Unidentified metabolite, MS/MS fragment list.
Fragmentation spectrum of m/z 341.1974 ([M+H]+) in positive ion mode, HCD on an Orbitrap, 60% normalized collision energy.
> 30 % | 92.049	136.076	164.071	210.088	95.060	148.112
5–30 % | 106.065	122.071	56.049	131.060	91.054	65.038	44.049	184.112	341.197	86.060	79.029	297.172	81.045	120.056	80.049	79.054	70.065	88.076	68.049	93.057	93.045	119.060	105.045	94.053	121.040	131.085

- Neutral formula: C19H24N4O2
- What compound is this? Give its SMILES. CCCCc1ccc(NC(=O)c2ccc(N3CCOCC3)nn2)cc1
